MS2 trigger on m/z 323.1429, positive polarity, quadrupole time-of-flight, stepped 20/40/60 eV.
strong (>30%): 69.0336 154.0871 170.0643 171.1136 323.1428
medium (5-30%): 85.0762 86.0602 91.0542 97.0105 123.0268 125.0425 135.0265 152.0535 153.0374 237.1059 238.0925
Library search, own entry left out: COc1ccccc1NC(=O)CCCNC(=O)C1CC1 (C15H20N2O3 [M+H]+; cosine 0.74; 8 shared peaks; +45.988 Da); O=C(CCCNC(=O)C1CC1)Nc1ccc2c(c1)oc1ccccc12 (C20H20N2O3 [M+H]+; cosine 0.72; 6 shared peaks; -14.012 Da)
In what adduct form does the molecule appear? [M+H]+
Formula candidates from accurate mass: C16H22N2O3S (+1.6 ppm), C14H24F2N2S2 (+2.3 ppm), C15H24ClFO4 (+2.8 ppm), C10H23N6O2PS (+4.8 ppm); 45 CHNOPSFCl formulas within 10 ppm
Which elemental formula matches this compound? C16H22N2O3S
Functional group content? amide, thiophene
Q: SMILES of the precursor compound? O=C(CCCNC(=O)C1CC1)NCC1OCCc2sccc21
